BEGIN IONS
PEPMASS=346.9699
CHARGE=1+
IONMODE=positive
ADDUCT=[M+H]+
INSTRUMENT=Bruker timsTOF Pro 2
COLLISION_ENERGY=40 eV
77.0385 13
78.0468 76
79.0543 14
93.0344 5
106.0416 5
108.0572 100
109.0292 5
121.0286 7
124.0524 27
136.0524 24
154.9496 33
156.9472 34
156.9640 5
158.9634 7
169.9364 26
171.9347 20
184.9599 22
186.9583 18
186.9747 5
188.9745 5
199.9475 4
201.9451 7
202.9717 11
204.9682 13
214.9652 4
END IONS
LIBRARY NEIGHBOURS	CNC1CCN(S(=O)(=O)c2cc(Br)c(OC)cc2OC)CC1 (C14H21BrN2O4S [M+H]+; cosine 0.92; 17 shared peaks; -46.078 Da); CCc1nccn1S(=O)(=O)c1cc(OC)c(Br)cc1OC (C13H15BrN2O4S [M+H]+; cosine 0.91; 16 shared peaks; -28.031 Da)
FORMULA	C11H11BrN2O4S
FRAGMENTS	184.9599 C7H6BrO+, 169.9364 C6H3BrO+, 154.9496 C6H4Br+, 136.0524 C8H8O2+, 108.0572 C7H8O+
SMILES	COc1cc(S(=O)(=O)n2cccn2)c(OC)cc1Br
NAME	1-(4-bromo-2,5-dimethoxybenzenesulfonyl)-1H-pyrazole
